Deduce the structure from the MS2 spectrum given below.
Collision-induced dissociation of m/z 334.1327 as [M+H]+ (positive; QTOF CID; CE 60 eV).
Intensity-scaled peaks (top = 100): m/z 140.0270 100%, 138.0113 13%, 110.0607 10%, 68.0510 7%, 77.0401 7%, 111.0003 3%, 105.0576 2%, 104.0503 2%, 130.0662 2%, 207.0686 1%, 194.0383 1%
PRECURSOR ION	C17H21ClN3O2+
DIAGNOSTIC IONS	77.0401 = phenyl
FORMULA	C17H20ClN3O2
SMILES	Cc1noc(C)c1CN(C)C1CCN(c2ccccc2Cl)C1=O
